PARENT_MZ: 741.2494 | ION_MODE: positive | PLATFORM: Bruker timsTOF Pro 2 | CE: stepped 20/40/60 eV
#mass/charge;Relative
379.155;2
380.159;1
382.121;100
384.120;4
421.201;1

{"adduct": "[2M+Na]+", "formula": "C18H21N3O3S"}
